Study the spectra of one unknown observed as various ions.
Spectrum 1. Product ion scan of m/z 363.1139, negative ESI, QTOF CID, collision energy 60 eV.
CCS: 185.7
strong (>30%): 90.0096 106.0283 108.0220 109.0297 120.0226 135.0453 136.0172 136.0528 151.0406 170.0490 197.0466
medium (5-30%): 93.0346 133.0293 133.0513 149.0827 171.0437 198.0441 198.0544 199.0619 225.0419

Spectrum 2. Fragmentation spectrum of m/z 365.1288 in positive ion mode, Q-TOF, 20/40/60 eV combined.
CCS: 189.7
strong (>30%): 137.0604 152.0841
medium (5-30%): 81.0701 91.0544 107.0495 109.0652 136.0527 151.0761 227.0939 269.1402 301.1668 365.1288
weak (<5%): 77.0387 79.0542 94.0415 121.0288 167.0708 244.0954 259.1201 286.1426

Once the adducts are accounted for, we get 364.1212 from 363.1139 as [M-H]-, 364.1215 from 365.1288 as [M+H]+.
What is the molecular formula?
C16H20N4O4S
Top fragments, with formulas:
from the [M-H]- precursor, 149.0827 C7H9N4-; 135.0453 C8H7O2-; 133.0513 C6H5N4-; 133.0293 C8H5O2-; 90.0096 C4N3-
Inferred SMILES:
c1(C#N)cn(C(C)C)nc1NS(=O)(=O)c1cc(OC)c(OC)cc1C
